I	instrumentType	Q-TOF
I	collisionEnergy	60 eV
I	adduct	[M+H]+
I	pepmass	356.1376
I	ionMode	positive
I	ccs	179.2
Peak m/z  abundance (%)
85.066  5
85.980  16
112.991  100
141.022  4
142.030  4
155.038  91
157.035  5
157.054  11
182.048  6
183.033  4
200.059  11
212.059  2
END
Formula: C16H22ClN3O4. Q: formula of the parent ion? C16H23ClN3O4+. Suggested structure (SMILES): CC(C)c1ncc(Cl)c(C(=O)N(CCC(=O)O)C2CCOCC2)n1.
